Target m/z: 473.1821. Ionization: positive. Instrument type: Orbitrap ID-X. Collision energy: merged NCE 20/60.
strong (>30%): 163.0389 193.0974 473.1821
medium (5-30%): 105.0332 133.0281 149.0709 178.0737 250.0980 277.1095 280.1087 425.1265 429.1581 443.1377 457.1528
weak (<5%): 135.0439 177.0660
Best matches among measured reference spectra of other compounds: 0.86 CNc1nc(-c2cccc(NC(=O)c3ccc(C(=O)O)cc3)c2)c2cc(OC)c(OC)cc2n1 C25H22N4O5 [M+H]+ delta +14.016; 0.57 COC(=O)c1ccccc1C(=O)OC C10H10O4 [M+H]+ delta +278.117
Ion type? [M+H]+
Monoisotopic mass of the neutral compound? 472.1747
Proposed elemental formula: C26H24N4O5
Which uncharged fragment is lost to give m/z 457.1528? CH4
Class-specific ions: 105.0332 = benzoyl
Any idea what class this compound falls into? Benzene and substituted derivatives / Anilides
Compound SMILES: CNc1nc(-c2cccc(NC(=O)c3ccc(C(=O)OC)cc3)c2)c2cc(OC)c(OC)cc2n1
Which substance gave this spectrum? Lotamilast
